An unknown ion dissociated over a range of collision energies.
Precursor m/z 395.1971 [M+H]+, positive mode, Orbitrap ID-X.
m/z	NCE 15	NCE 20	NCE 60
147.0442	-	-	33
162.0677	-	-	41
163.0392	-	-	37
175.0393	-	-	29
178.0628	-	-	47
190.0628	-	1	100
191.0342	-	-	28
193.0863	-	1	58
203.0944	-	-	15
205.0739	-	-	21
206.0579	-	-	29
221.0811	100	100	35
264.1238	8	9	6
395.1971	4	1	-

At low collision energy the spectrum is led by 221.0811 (C12H13O4+); at high energy, 190.0628 (C11H10O3+) takes over.
fragments	221.0811 C12H13O4+; 206.0579 C11H10O4+; 205.0739 C11H11NO3+; 203.0944 C12H13NO2+; 193.0863 C11H13O3+; 190.0628 C11H10O3+; 178.0628 C10H10O3+; 175.0393 C10H7O3+
formula	C23H26N2O4
smiles	COc1cc(C=CC(=O)NCCn2c(C)cc3ccccc32)cc(OC)c1OC
name	TG4-155
